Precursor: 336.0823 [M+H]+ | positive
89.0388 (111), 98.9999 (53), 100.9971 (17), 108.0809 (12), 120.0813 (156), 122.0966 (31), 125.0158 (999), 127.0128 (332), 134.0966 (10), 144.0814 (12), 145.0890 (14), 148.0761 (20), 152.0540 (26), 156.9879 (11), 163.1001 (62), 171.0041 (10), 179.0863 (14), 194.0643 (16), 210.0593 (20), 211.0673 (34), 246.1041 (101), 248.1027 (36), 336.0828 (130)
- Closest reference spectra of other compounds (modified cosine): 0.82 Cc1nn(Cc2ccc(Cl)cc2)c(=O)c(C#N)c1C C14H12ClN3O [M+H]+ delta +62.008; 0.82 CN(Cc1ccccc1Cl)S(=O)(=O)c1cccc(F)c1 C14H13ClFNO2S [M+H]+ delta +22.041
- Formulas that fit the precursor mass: C17H18ClNO2S (+1.0 ppm), C7H16ClF2N7O2S (+2.2 ppm), C12H18ClF4NOS (+4.9 ppm); 90 CHNOPSFCl formulas within 10 ppm
- Which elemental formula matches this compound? C17H18ClNO2S
- Formula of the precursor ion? C17H19ClNO2S+
- Formula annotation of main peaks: 211.0673 C10H13NO2S+; 163.1001 C10H13NO+; 125.0158 C7H6Cl+; 120.0813 C8H10N+; 89.0388 C7H5+
- What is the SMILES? Cc1cccc(C)c1NC(=O)CS(=O)Cc1cccc(Cl)c1
- Instrument: Bruker timsTOF Pro 2
- Collision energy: stepped 20/40/60 eV
- CCS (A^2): 171.8
